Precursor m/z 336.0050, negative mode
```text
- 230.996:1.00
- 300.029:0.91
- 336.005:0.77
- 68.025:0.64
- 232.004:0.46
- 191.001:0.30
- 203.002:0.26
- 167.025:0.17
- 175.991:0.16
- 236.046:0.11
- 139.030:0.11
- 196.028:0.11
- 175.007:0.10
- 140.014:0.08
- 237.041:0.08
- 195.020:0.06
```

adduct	[M-H]-
candidate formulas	C11H4F5N3O4 (+0.2 ppm), C10H13FN3O3PS2 (+0.8 ppm), C13H9Cl2N5O2 (-3.1 ppm), C9H12N3O7PS (-3.2 ppm), C11H8Cl2F3N5 (+4.1 ppm); 51 CHNOPSFCl formulas within 5 ppm
formula	C13H9Cl2N5O2
fragments	300.029 C13H7ClN5O2-, 230.996 C11H4ClN2O2-, 68.025 C2H2N3-
smiles	Cc1onc(-c2c(Cl)cccc2Cl)c1C(=O)Nn1cnnc1
instrument	Orbitrap ID-X, MSn scans merged into one pseudo-MS2
collision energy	stepped or merged NCE 15/20/40/60
